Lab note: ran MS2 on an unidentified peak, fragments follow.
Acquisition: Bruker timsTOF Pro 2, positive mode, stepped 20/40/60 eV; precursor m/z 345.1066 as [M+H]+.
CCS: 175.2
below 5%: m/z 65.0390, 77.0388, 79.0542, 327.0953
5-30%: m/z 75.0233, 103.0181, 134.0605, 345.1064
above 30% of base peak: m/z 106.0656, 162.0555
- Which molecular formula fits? C15H15F3N2O4
- Please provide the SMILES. C1C(C(F)(F)F)C(C(=O)O)CN1C(=O)c1cccc(C(=O)NC)c1
